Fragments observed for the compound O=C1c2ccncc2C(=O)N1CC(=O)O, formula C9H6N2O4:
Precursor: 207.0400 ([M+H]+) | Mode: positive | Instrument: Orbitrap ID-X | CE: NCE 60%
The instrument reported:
78.033; 1000 "C5H4N+"
79.041; 611 "C5H5N+"
149.034; 212 "C7H5N2O2+"
80.049; 145 "C5H6N+"
108.044; 106 "C6H6NO+"
163.050; 100 "C8H7N2O2+"
96.044; 95
111.031; 86
107.060; 86 "C6H7N2+"
135.055; 72 "C7H7N2O+"
117.044; 58 "C7H5N2+"
